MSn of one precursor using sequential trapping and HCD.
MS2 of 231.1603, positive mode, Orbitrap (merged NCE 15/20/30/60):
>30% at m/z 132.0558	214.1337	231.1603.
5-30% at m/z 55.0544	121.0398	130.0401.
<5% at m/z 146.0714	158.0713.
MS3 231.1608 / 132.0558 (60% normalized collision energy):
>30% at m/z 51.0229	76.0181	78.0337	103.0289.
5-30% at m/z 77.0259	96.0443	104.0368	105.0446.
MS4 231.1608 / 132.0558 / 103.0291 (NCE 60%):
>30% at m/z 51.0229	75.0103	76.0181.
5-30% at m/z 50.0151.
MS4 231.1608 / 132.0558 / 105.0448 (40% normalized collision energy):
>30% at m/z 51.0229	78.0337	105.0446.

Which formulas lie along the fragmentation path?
C13H19N4+, minus C6H13N gives C7H6N3+, minus CH3N gives C6H3N2+
C13H19N4+, minus C6H13N gives C7H6N3+, minus CHN gives C6H5N2+
Which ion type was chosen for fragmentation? [M+H]+. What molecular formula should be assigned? C13H18N4. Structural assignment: N#Cc1ccc(N2CCC(CCN)CC2)cn1.
